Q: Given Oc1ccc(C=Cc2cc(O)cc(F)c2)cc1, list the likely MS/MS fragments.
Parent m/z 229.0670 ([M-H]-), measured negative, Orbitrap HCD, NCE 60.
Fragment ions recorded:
65.0028 23
115.0549 21
143.0498 100
167.0497 12
180.0575 25
181.0651 9 C13H9O-
185.0403 9
227.0505 10
